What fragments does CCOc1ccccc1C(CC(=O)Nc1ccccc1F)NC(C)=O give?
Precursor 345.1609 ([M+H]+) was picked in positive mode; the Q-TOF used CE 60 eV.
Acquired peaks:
mz,intensity,formula
77.039,59,C6H5+
83.029,30,
90.034,28,C6H4N+
91.054,62,C7H7+
95.049,31,C6H7O+
103.054,74,C8H7+
105.071,46,
110.040,63,C6H5FN+
121.065,22,C8H9O+
122.041,50,C7H5FN+
122.060,100,C7H8NO+
138.072,47,C8H9FN+
146.041,29,C9H5FN+
147.044,43,C9H7O2+
150.092,52,
216.083,21,
Collision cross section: 183.8
